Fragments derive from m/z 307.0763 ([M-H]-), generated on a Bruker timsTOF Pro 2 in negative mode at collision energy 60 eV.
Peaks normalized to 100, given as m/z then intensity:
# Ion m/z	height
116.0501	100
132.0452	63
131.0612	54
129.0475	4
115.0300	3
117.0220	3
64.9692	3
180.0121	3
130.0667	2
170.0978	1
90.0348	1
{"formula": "C14H16N2O4S", "groups": "carboxylic acid, nitrile, sulfonamide, benzene ring, piperidine", "smiles": "Cc1cc(S(=O)(=O)N2CCCC(C(=O)O)C2)ccc1C#N"}
